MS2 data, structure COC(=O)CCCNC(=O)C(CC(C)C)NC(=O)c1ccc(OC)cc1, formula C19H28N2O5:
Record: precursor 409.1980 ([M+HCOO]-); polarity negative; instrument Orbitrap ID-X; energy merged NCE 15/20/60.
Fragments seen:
| m/z | rel. int. | ion |
|---|---|---|
| 41.9980 | 4 | CNO- |
| 44.9976 | 31 | CHO2- |
| 84.0447 | 42 | C4H6NO- |
| 108.0207 | 3 |  |
| 118.0289 | 6 | C7H4NO- |
| 120.0206 | 4 | C7H4O2- |
| 188.0338 | 22 | C10H6NO3- |
| 231.0882 | 10 |  |
| 246.1125 | 100 | C14H16NO3- |
| 331.1651 | 4 | C18H23N2O4- |
| 363.1920 | 14 |  |
